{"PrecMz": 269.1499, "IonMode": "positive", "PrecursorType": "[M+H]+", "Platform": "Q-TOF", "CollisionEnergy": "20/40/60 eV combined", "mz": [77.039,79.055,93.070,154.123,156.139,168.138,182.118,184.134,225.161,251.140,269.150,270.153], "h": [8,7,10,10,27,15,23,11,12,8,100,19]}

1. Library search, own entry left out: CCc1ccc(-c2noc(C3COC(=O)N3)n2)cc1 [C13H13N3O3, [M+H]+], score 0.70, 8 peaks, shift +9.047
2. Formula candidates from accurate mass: C13H20N2O4 (+1.2 ppm), C14H16N6 (-3.8 ppm), C12H25ClO4 (-5.6 ppm); 16 CHNOPSFCl formulas within 10 ppm
3. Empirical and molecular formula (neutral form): C13H20N2O4
4. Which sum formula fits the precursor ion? C13H21N2O4+
5. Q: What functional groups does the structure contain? amide; carbamate; piperidine
6. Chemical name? 4-{3-oxa-9-azaspiro[5.5]undecane-9-carbonyl}-1,3-oxazolidin-2-one
7. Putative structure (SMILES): O=C1NC(C(=O)N2CCC3(CCOCC3)CC2)CO1
